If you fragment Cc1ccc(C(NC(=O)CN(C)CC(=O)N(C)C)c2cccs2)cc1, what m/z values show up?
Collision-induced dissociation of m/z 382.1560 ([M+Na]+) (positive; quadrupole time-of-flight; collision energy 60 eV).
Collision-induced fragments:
Tall (30-100%): m/z 187.0576 [C12H11S+], 172.0335 [C11H8S+], 171.0261 [C11H7S+]
Medium (5-30%): m/z 154.0768, 143.0849, 142.0790, 128.0601
Short (0-5%): m/z 189.0552, 186.0505, 186.0458, 173.0323, 153.0678, 148.0321, 147.0244, 142.0753, 141.0710
CCS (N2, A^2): 199.9
